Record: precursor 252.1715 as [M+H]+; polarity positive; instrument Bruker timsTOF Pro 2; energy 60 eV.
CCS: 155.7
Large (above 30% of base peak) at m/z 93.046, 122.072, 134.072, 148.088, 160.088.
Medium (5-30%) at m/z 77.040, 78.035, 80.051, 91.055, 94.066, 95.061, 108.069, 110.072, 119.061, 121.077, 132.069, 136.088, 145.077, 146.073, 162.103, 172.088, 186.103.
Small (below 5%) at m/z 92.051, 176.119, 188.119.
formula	C13H21N3O2
smiles	COCC1CN(c2nccc(C)n2)CC(C)(C)O1
